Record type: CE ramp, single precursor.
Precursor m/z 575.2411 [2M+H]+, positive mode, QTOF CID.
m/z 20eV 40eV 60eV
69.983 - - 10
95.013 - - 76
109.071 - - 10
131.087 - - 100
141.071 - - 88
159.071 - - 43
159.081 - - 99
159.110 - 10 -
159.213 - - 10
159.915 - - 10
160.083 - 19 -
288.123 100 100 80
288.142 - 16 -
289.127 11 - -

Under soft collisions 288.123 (C16H18NO4+) leads; under hard collisions 131.087 (C10H11+) leads.
- Proposed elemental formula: C16H17NO4
- Candidate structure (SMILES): COc1cccc(C2CC(O)CN2C(=O)c2ccoc2)c1
